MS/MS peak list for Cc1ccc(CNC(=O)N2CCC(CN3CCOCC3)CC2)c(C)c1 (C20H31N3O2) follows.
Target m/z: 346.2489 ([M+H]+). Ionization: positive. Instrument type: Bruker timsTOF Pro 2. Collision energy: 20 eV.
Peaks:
ions <- data.frame(mz = c(98.097, 119.086, 211.145, 226.155, 228.171, 240.171, 259.181, 303.244, 346.249),
  RelativeIntensity = c(13, 100, 7, 9, 10, 3, 6, 5, 54))
